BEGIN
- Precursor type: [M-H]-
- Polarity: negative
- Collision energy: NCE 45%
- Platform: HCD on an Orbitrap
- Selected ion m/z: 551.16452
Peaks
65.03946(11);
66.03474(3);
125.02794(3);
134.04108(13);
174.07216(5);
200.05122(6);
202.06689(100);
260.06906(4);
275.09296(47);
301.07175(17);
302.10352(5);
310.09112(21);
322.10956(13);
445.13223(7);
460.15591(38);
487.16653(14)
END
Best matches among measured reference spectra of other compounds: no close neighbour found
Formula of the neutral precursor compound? C30H22F2N6O3
What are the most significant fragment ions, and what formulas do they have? 487.16653 C29H20FN6O-, 445.13223 C27H17N4O3-, 302.10352 C17H12N5O-, 275.09296 C16H11N4O-, 202.06689 C12H9FNO-, 200.05122 C12H7FNO-, 174.07216 C11H9FN-
Proposed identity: Merestinib
Connectivity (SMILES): Cc1ccc(C(=O)Nc2ccc(Oc3cc4cnn(C)c4cc3-c3cn[nH]c3)c(F)c2)c(=O)n1-c1ccc(F)cc1
